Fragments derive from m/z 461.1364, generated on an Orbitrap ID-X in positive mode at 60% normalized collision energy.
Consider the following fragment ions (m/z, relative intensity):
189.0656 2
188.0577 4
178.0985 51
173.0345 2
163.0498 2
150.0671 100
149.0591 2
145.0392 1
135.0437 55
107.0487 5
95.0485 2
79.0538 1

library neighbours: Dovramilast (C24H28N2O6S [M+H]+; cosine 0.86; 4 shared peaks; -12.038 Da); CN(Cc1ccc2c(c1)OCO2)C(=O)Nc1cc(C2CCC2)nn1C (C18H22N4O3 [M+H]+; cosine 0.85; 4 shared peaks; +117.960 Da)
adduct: [M+H]+
formula: C22H24N2O7S
class: Isoindoles and derivatives / Isoindolines
smiles: CCOc1cc(C(CS(C)(=O)=O)N2C(=O)c3cccc(NC(C)=O)c3C2=O)ccc1OC
name: Apremilast
